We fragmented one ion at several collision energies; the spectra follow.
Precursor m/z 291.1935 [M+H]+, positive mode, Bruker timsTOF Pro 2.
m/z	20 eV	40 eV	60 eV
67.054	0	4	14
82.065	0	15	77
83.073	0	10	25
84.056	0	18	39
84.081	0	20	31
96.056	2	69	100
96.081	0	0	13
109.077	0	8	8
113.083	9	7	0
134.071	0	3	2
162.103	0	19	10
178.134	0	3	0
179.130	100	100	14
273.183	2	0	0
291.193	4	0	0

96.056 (C4H6N3+) becomes the base peak at high energy, while 179.130 (C9H15N4+) holds that role at low energy.
{"formula": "C14H22N6O", "smiles": "Cc1n[nH]c(CNC2(c3noc(C(C)C)n3)CCCC2)n1", "name": "N-[(3-methyl-1H-1,2,4-triazol-5-yl)methyl]-1-[5-(propan-2-yl)-1,2,4-oxadiazol-3-yl]cyclopentan-1-amine"}
